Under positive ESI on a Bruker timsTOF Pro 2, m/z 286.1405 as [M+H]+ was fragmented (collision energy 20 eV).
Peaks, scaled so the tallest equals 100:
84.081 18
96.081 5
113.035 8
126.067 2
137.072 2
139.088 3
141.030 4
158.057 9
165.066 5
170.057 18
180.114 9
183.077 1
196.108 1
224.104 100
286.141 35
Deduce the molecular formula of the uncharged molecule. C12H19N3O5
Proposed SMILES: Cc1nn(CC(=O)N2CCCC(OCCO)C2)c(=O)o1
